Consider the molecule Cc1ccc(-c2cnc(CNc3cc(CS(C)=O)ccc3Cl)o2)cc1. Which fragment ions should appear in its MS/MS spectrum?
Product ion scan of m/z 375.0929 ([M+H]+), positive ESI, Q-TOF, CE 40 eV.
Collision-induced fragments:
• 91.0549		5 C7H7+
• 115.0549		6
• 117.0705		100
• 119.0497		8
• 130.0656		2 C9H8N+
• 172.0764		37 C11H10NO+
• 191.0379		4 C10H8ClN2+
• 243.0919		2 C17H11N2+
• 247.1239		4 C17H15N2+
• 257.1081		3 C18H13N2+
• 258.1155		3 C18H14N2+
• 274.1106		7 C18H14N2O+
• 275.1186		45 C18H15N2O+
• 278.0616		3
• 284.0843		3
• 293.0846		3 C18H14ClN2+
Ion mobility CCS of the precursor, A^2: 186.1
